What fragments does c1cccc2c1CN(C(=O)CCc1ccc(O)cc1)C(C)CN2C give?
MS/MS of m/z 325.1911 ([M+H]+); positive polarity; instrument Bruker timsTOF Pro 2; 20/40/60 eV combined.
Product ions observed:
mass,relative abundance,annotation
325.191,58,C20H25N2O2+
206.118,69,C12H16NO2+
177.139,26,C11H17N2+
176.132,8,C11H16N2+
160.113,84,C11H14N+
148.113,12,C10H14N+
145.089,36,C10H11N+
144.081,19,C10H10N+
134.097,21,C9H12N+
132.081,4,C9H10N+
130.066,3,C9H8N+
121.088,8,C8H11N+
120.081,8,C8H10N+
118.065,5,C8H8N+
107.049,100,C7H7O+
106.065,4,C7H8N+
100.076,11,C5H10NO+
91.054,5,C7H7+
79.054,3,C6H7+
77.039,10,C6H5+
CCS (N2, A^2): 168.6
